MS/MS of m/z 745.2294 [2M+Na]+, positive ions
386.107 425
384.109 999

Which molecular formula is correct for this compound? C18H20ClN3O3. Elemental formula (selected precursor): C36H40Cl2N6NaO6+. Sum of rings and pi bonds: 10. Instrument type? Bruker timsTOF Pro 2. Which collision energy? stepped 20/40/60 eV. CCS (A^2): 243.7.
